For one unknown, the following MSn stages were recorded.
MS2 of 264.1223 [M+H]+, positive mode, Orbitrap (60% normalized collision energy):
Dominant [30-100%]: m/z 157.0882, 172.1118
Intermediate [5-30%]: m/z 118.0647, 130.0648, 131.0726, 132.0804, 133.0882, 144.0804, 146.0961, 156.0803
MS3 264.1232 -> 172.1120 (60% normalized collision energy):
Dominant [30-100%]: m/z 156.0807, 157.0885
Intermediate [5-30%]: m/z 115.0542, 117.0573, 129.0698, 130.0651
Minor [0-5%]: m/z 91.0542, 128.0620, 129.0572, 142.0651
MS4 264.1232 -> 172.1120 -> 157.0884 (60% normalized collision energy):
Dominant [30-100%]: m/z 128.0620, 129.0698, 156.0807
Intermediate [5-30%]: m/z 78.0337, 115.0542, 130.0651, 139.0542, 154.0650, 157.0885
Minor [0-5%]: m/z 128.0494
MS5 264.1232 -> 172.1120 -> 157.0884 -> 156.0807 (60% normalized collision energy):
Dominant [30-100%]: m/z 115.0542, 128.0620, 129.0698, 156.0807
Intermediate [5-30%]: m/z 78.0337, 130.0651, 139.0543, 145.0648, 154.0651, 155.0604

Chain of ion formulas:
C14H18NO4+ -(C2H4O4)-> C12H14N+ -(CH3)-> C11H11N+ -(H)-> C11H10N+
1. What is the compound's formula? C14H17NO4
2. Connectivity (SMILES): N1(CC(C)(O)C(=O)O)C(=O)C(C)(C)c2ccccc21
